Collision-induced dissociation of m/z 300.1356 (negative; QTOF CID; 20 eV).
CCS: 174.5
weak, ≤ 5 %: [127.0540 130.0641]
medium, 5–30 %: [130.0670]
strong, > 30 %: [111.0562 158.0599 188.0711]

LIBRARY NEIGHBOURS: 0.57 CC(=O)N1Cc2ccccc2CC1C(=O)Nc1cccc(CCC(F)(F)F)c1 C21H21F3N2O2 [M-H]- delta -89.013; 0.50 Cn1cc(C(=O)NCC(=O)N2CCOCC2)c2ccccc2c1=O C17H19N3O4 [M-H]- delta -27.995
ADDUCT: [M-H]-
NEUTRAL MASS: 301.1426
CANDIDATE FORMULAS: C8H21ClFN7O2 (-0.2 ppm), C16H19N3O3 (+0.8 ppm), C12H23F3NO2P (+3.4 ppm), C12H15N9O (+9.7 ppm); 31 CHNOPSFCl formulas within 10 ppm
FORMULA: C16H19N3O3
GROUPS: alcohol; urea; benzene ring
SMILES: Cc1nc(NC(=O)NC2(CO)CCc3ccccc32)oc1C
